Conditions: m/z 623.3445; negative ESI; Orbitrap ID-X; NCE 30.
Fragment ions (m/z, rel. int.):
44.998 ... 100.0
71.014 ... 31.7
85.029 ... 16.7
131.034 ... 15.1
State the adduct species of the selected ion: [M+HCOO]-
Candidate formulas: C32H54Cl2F2O2 (-1.0 ppm), C32H50O9 (+1.4 ppm), C30H52F2O6S (+1.8 ppm), C27H51ClF4N2O4 (-1.8 ppm), C28H55ClF3O4P (-2.7 ppm); 125 CHNOPSFCl formulas within 5 ppm
Proposed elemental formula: C32H50O9
What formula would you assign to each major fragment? 131.034 C5H7O4-; 85.029 C4H5O2-; 71.014 C3H3O2-; 44.998 CHO2-
Neutral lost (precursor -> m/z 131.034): C28H44O7
What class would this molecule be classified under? Steroids and steroid derivatives / Steroidal glycosides
Which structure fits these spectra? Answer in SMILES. CC1CCC2(OC1)OC1CC3C4CC=C5CC(O)CC(OC6OCC(O)C(O)C6O)C5(C)C4CCC3(C)C1(O)C2C
